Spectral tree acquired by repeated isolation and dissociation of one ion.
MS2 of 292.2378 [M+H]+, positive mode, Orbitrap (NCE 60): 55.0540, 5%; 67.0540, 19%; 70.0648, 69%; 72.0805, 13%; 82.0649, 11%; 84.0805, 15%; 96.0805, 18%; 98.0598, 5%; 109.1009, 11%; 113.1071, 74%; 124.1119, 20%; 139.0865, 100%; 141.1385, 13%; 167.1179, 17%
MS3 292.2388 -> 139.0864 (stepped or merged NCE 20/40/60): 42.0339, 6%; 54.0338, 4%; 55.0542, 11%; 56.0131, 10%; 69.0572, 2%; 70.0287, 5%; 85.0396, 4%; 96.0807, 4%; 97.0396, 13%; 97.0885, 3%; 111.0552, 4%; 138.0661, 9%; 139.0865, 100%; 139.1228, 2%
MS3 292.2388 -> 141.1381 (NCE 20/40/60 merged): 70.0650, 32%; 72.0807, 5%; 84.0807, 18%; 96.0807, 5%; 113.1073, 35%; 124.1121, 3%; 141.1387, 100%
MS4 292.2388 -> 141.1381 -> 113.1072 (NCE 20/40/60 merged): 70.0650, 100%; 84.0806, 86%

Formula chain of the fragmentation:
C17H30N3O+ -(C10H19N)-> C7H11N2O+
C17H30N3O+ -(C9H13NO)-> C8H17N2+ -(C2H4)-> C6H13N2+
{"formula": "C17H29N3O", "smiles": "C1CC2(CNC(=O)N3CCC(N4CCCC4)C3)CCC1C2"}
